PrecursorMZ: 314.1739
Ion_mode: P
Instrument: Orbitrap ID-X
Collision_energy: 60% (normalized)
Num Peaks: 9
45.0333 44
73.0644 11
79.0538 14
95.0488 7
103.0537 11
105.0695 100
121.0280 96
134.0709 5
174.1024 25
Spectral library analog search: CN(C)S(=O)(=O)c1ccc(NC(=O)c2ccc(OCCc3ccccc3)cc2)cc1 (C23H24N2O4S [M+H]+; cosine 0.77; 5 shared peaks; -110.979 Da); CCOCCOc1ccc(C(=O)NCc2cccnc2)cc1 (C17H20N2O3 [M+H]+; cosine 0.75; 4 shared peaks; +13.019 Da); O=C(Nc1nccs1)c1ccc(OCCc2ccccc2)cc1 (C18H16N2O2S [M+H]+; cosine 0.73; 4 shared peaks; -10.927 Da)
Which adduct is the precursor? [M+H]+
From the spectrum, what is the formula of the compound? C19H23NO3
Which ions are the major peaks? 121.0280 C7H5O2+; 105.0695 C8H9+; 45.0333 C2H5O+
Give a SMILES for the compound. CCOCCOc1ccc(C(=O)NCCc2ccccc2)cc1
